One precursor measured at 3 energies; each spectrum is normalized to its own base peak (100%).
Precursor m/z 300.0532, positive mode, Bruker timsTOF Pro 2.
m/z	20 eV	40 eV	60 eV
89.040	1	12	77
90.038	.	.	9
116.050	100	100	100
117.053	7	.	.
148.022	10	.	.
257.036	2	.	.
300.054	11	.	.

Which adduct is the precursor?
[M+H]+
Assign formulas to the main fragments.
148.022 C8H6NS+, 116.050 C8H6N+, 89.040 C7H5+
Neutral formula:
C11H8F3N5S
Resolved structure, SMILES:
N#Cc1ccccc1CSc1nnnn1CC(F)(F)F
